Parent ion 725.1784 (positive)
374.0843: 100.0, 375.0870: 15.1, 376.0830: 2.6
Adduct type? [2M+Na]+. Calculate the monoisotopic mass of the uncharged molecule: 351.0941. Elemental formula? C17H18FNO4S. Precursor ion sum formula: C34H36F2N2NaO8S2+. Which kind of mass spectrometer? Bruker timsTOF Pro 2. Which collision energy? 20 eV. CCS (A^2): 262.6.
